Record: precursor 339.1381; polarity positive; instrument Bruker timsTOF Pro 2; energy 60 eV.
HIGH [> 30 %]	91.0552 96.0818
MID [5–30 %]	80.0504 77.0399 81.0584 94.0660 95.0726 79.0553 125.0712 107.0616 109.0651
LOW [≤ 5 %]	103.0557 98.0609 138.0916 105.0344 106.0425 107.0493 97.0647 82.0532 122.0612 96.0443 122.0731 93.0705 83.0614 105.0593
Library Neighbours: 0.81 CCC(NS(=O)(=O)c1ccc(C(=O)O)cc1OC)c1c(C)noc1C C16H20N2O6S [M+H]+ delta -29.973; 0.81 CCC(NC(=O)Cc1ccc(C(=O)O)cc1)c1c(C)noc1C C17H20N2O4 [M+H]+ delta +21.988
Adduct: [M+H]+
Neutral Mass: 338.1300
Formula: C16H22N2O4S
Precursor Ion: C16H23N2O4S+
Smiles: c1(C)ccc(OC)c(S(=O)(=O)NC(CC)c2c(C)noc2C)c1
Name: N-[1-(3,5-dimethyl-1,2-oxazol-4-yl)propyl]-2-methoxy-5-methylbenzene-1-sulfonamide
